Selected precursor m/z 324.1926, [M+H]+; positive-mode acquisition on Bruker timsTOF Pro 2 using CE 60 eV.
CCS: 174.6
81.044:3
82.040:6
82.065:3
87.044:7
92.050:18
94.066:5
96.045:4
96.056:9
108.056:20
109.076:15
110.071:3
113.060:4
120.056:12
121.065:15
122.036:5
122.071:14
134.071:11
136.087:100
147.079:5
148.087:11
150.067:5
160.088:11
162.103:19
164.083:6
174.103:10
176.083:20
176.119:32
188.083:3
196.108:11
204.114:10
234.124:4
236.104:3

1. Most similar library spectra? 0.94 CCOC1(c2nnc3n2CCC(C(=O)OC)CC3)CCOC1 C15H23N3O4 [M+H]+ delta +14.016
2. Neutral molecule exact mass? 323.1845
3. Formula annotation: C16H25N3O4
4. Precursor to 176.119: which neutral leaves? C6H12O4
5. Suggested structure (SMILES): COC(=O)C1CCc2nnc(C3(OC(C)C)CCOC3)n2CC1
